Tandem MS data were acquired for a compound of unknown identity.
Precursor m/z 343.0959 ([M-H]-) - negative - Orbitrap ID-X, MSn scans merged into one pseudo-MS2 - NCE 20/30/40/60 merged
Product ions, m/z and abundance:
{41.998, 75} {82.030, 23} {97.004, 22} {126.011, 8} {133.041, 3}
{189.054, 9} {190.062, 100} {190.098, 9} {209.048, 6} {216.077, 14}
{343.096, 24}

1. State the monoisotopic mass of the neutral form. 344.1040
2. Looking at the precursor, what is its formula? C17H16ClN4O2-
3. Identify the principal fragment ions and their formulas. 216.077 C11H10N3O2-; 209.048 C10H10ClN2O-; 190.098 C10H12N3O-; 190.062 C9H8N3O2-; 126.011 C6H5ClN-; 97.004 C3HN2O2-; 82.030 C4H4NO-; 41.998 CNO-
4. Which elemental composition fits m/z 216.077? C11H10N3O2-
5. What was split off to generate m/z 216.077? C6H6ClN
6. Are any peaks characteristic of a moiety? 41.998 = cyanate
7. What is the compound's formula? C17H17ClN4O2
8. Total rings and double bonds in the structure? 11
9. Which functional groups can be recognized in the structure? amide, urea, benzene ring, pyridine, aryl chloride
10. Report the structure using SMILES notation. O=C(CN1CCN(c2cccc(Cl)c2)C1=O)NCc1cccnc1
